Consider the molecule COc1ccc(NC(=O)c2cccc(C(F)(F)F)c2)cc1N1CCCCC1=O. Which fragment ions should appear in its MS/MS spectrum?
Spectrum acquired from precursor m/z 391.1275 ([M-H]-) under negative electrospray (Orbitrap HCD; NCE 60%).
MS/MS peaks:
376.1030 (140, C19H15F3N2O3-), 347.0639 (111), 320.0786 (75), 320.0402 (391), 305.0534 (261), 294.0613 (70), 293.0534 (332), 231.0765 (999, C12H11N2O3-), 175.0504 (112, C9H7N2O2-), 175.0140 (313), 149.0348 (122), 145.0263 (71, C7H4F3-)
